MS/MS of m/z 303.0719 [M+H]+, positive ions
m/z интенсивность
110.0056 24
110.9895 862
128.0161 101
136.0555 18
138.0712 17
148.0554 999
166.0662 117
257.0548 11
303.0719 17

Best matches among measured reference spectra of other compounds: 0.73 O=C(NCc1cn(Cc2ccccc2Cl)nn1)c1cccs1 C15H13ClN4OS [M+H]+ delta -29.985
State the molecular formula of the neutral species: C14H11FN4OS
Can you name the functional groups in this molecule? amide; benzene ring; thiophene; aryl fluoride
Give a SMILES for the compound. O=C(NCc1cn(-c2ccc(F)cc2)nn1)c1cccs1
Instrument: Orbitrap ID-X
Energy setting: 30% (normalized)
